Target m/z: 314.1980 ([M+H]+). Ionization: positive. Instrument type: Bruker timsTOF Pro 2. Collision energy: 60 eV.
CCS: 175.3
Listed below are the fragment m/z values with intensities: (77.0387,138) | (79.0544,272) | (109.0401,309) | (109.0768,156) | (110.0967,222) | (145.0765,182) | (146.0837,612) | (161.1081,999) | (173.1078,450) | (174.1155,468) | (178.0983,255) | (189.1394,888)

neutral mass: 313.1903
precursor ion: C17H24N5O+
formula: C17H23N5O
smiles: COc1ccnc(N2CCCC2c2nc3c(n2C)CCCC3)n1
name: 2-[1-(4-methoxypyrimidin-2-yl)pyrrolidin-2-yl]-1-methyl-4,5,6,7-tetrahydro-1H-1,3-benzodiazole
